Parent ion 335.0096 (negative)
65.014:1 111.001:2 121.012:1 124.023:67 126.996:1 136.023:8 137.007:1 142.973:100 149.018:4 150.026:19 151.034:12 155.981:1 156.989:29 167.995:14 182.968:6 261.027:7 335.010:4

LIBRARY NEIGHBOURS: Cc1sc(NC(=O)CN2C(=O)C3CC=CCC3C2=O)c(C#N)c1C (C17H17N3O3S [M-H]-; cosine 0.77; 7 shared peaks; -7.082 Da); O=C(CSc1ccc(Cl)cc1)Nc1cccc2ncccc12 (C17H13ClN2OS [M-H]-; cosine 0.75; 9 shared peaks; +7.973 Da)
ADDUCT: [M-H]-
FORMULA: C15H13ClN2OS2
FRAGMENTS: 167.995 C7H6NS2-, 156.989 C7H6ClS-, 150.026 C7H6N2S-, 142.973 C6H4ClS-, 124.023 C6H6NS-
SMILES: c1cc(SCC(=O)Nc2sc(C)c(C)c2C#N)ccc1Cl
INSTRUMENT: Orbitrap ID-X
COLLISION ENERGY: NCE 45
